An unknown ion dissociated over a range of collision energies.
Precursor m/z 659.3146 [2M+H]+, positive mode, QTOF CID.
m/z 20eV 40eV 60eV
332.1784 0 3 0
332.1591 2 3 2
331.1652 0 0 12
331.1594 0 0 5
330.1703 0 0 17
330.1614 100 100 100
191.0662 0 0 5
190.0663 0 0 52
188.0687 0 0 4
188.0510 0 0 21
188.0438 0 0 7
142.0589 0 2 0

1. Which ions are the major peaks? 330.1614 C18H21FN3O2+; 190.0663 C11H9FNO+; 188.0510 C11H7FNO+
2. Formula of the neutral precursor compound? C18H20FN3O2
3. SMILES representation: Cc1nc2cc(F)ccc2cc1C(=O)N1CC2OCCN(C)C2C1
4. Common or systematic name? 3-[(4aS,7aR)-4-methyl-octahydropyrrolo[3,4-b][1,4]oxazine-6-carbonyl]-7-fluoro-2-methylquinoline
